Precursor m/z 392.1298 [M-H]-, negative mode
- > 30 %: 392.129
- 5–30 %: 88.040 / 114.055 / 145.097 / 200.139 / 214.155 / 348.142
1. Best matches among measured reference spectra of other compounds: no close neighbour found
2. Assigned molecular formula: C14H23N3O10
3. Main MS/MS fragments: 145.097 C6H13N2O2-; 114.055 C5H8NO2-; 88.040 C3H6NO2-
4. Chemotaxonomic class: Organic acids and derivatives > Carboxylic acids and derivatives > Pentacarboxylic acids and derivatives
5. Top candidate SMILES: O=C(O)CN(CCN(CC(=O)O)CC(=O)O)CCN(CC(=O)O)CC(=O)O
6. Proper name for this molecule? Pentetic acid
7. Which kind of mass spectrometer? Orbitrap ID-X
8. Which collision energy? NCE 20/45/60 merged
